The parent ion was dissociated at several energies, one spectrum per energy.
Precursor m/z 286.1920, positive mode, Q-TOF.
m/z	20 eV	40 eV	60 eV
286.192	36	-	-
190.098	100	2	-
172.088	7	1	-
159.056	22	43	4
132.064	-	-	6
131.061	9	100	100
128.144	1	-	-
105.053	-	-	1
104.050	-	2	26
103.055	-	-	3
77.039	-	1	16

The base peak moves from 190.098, C10H12N3O+, at the lowest energy to 131.061, C8H7N2+, at the highest.
1. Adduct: [M+H]+
2. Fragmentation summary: 190.098 C10H12N3O+; 159.056 C9H7N2O+; 131.061 C8H7N2+; 77.039 C6H5+
3. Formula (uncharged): C17H23N3O
4. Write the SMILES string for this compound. CN(C(=O)Cc1n[nH]c2ccccc12)C1CCCCCC1
